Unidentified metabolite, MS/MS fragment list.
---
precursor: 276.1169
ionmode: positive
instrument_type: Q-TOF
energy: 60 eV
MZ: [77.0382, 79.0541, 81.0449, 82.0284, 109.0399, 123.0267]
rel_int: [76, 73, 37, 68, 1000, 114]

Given [M+H]+, one obtains M = 276.1169 - 1.0073 = 275.1096 Da.
10 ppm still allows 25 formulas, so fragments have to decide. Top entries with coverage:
C14H17N3OS +1.4 ppm, 100%
C11H15F2N3O3 +5.4 ppm, 100%
C10H17N3O6 -7.7 ppm, 100%
No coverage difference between C14H17N3OS and C10H17N3O6 was observed; formula = C14H17N3OS (+1.4 ppm, RDBE 8).
Interpretation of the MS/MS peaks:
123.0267 C7H7S+, loss of C7H11N3O
109.0399 C5H5N2O+, loss of C9H13NS
81.0449 C4H5N2+, loss of C10H13NOS
79.0541 C6H7+, loss of C8H11N3OS
77.0382 C6H5+, loss of C8H13N3OS; phenyl
Fragment-to-structure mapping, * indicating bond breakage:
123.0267 *Sc1ccc(C)cc1
109.0399 *C(=O)c1cnn(C)c1
81.0449 *c1cnn(C)c1
79.0541 *c1ccc(*)cc1
The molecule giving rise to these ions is Cc1ccc(SCCNC(=O)c2cnn(C)c2)cc1 (C14H17N3OS).
